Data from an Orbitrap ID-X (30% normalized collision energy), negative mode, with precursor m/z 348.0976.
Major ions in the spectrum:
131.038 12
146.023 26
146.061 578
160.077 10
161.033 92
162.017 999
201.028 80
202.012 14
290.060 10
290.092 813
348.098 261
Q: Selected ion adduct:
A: [M-H]-
Q: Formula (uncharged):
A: C17H14F3N3O2
Q: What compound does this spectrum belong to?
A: EiM08-38345
Q: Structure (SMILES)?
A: Cn1ccc2c(OCC(=O)Nc3ccc(C(F)(F)F)nc3)cccc21
